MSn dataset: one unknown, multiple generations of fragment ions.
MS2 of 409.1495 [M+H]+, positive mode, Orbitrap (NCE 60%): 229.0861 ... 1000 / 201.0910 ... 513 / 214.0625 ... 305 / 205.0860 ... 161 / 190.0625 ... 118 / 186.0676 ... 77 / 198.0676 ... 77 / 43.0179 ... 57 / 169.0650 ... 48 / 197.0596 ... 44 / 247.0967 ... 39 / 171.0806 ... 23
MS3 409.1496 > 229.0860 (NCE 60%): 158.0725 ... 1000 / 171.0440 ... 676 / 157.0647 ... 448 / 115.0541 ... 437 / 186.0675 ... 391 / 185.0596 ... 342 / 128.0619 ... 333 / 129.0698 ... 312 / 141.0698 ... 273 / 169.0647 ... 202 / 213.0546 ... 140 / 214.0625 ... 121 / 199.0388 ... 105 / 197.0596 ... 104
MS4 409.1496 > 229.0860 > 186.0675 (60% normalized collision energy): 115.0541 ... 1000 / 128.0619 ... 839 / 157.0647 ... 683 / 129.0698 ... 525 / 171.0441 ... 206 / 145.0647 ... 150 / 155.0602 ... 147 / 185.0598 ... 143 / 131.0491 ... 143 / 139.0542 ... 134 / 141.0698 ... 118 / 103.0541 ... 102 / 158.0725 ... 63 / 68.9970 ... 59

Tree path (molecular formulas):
C20H25O9+ -(C6H12O6)-> C14H13O3+ -(C2H3O)-> C12H10O2+
Q: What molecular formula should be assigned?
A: C20H24O9
Q: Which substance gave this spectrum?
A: Tinnevellin glucoside
Q: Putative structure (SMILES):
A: COc1cc(OC2OC(CO)C(O)C(O)C2O)cc2cc(C)c(C(C)=O)c(O)c12
Q: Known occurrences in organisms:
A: Senna alexandrina
